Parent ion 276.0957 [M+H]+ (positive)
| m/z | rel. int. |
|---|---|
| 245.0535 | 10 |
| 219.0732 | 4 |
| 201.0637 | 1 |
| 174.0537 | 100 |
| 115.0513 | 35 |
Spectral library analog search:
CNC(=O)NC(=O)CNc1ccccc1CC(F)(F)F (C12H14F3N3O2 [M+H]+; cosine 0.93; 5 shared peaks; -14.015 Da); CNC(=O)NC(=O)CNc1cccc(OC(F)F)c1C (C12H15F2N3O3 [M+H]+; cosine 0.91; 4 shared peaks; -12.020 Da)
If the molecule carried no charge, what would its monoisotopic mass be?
275.0882
Candidate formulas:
C12H16F2NO2P (-0.9 ppm), C11H12F3N3O2 (+1.0 ppm), C14H14FN3S (-3.0 ppm), C6H15F2N5O3S (+7.5 ppm); 26 CHNOPSFCl formulas within 10 ppm
Composition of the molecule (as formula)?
C11H12F3N3O2
Peak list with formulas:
245.0535 C10H8F3N2O2+; 219.0732 C9H10F3N2O+; 174.0537 C8H7F3N+; 115.0513 C4H7N2O2+
What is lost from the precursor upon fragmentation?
CH5N (methylamine) to 245.0535
Identify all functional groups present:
amide; imide; aniline nitrogen; urea; benzene ring; trifluoromethyl
Propose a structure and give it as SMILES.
CNC(=O)NC(=O)CNc1cccc(C(F)(F)F)c1
MS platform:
Bruker timsTOF Pro 2
Energy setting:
20 eV
Collision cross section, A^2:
159.7
